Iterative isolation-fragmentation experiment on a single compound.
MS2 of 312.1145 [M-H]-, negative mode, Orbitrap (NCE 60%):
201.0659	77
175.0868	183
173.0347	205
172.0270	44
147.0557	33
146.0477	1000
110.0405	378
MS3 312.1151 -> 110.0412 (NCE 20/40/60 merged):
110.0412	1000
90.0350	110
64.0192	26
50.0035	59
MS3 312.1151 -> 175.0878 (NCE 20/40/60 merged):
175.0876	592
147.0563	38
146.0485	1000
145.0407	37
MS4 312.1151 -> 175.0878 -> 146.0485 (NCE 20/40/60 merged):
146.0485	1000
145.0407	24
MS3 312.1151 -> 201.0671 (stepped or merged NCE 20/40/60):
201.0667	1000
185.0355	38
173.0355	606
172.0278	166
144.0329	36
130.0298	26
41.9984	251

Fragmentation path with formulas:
C17H15FN3O2- -(C11H10N2O2)-> C6H5FN-
C17H15FN3O2- -(C7H4FNO)-> C10H11N2O- -(C2H5)-> C8H6N2O-
C17H15FN3O2- -(C6H6FN)-> C11H9N2O2-
Q: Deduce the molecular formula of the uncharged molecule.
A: C17H16FN3O2
Q: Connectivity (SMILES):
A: CCN1C(=O)Cc2cc(NC(=O)Nc3ccc(F)cc3)ccc21
